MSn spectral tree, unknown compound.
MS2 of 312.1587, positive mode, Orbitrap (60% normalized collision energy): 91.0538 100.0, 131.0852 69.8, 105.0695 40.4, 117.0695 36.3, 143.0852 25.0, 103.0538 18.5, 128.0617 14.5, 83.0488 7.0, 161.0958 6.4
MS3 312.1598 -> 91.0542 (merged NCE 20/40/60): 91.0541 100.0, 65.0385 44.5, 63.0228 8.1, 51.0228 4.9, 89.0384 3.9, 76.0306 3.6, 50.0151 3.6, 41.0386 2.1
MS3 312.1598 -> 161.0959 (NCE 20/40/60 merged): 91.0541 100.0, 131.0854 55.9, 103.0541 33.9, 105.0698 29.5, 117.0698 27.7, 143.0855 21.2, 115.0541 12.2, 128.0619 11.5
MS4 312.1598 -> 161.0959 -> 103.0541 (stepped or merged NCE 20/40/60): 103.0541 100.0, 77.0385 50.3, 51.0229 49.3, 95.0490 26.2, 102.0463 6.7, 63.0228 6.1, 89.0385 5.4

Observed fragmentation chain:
C19H22NO3+ -(C12H15NO3)-> C7H7+
C19H22NO3+ -(C8H9NO2)-> C11H13O+ -(C3H6O)-> C8H7+
Adduct	[M+H-H2O]+
Formula	C19H23NO4
Smiles	Cc1ccc(C(O)CNC(=O)C2(c3ccccc3)CCOCC2)o1
